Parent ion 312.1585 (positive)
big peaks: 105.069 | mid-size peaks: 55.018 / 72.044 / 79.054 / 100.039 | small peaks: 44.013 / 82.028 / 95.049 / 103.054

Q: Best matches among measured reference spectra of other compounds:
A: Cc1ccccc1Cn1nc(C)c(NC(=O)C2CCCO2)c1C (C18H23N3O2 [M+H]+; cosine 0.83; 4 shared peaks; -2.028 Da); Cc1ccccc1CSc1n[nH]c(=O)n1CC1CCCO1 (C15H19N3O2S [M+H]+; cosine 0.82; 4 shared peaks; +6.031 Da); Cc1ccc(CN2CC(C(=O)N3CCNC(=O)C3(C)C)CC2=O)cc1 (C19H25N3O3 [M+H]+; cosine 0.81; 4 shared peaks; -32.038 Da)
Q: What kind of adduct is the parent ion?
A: [M+H]+
Q: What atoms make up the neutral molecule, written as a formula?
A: C19H21NO3
Q: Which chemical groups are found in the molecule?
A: ester, amide, benzene ring
Q: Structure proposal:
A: Cc1ccc(OC(=O)CCC(=O)NC(C)c2ccccc2)cc1
Q: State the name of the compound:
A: 4-methylphenyl 4-oxo-4-[(1-phenylethyl)amino]butanoate
Q: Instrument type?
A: Orbitrap ID-X
Q: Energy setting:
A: NCE 60
